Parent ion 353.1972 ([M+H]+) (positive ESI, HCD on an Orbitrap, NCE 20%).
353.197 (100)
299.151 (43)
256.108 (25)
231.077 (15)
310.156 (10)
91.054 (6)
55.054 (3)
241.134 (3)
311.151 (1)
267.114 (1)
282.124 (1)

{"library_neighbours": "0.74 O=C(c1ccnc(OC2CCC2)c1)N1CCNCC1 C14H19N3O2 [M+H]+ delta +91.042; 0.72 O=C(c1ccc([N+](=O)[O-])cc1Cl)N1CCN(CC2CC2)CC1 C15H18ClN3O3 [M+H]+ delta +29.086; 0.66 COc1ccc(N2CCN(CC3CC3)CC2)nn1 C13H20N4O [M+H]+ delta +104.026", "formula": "C20H24N4O2", "smiles": "O=C(c1cnc(OCc2ccccc2)cn1)N1CCN(CC2CC2)CC1"}
